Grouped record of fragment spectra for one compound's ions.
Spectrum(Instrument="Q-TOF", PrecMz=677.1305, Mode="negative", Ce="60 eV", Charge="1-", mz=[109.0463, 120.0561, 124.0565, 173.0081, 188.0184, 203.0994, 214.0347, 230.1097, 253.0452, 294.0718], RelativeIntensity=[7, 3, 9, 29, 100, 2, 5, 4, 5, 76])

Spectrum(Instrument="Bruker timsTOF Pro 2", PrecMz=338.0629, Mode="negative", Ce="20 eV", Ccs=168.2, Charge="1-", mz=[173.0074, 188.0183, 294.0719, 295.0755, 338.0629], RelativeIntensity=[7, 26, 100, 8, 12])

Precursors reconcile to 339.0689 from 677.1305 as [2M-H]-, 339.0702 from 338.0629 as [M-H]-.
FORMULA	C14H14FN3O4S
FRAGMENTS	from the [2M-H]- precursor, 294.0718 C13H13FN3O2S-; 214.0347 C9H9FNO2S-; 188.0184 C7H7FNO2S-; 173.0081 C7H6FO2S-; 109.0463 C7H6F-
SMILES	Cc1ccc(S(=O)(=O)N2CC(c3cc(C(=O)O)[nH]n3)C2)cc1F
